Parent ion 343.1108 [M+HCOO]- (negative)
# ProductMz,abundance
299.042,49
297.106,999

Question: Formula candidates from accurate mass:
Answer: C14H16F2N2O3 (-1.0 ppm), C16H20ClFO2 (-3.3 ppm), C7H13F3N8O2 (+4.2 ppm), C14H19ClF4 (+4.9 ppm); 21 CHNOPSFCl formulas within 5 ppm
Question: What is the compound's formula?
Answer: C14H16F2N2O3
Question: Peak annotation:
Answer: 297.106 C14H15F2N2O3-
Question: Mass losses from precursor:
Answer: CH2O2 (formic acid from the adduct) to 297.106
Question: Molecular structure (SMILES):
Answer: CC(CN1CCCC1=O)NC(=O)c1c(F)ccc(O)c1F
Question: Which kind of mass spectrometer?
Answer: Orbitrap ID-X
Question: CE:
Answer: NCE 20%
